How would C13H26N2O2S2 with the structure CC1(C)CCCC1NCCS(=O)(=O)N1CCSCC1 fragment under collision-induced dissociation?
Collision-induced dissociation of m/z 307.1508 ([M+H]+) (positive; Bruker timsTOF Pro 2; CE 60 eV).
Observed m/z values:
Dominant	104.054
Intermediate	76.023 88.022 97.102 102.038
Minor	69.071 108.012 126.128 166.000
